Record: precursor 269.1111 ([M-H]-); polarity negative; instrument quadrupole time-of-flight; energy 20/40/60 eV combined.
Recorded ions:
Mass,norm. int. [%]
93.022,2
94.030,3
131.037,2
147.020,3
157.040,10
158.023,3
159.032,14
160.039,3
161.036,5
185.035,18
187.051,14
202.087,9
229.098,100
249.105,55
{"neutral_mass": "270.1180", "precursor_ion": "C13H15F2N2O2-", "fragments": "249.105 C13H14FN2O2-; 229.098 C13H13N2O2-; 187.051 C10H7N2O2-; 185.035 C10H5N2O2-; 159.032 C9H5NO2-", "neutral_losses": "FH (hydrogen fluoride) to 249.105", "formula": "C13H16F2N2O2", "rdbe": "6", "groups": "amide; pyridine", "smiles": "CC(C)Oc1ccc(C(=O)NC2CC(F)(F)C2)cn1"}
